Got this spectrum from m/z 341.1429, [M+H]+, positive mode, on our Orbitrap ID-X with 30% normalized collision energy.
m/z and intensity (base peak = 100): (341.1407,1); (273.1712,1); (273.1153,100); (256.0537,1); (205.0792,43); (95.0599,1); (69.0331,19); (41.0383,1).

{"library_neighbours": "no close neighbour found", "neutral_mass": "340.1358", "formula": "C18H20N4OS", "smiles": "Cc1cc(C)c2nc(N(CCn3cccn3)C(=O)C3CC3)sc2c1"}
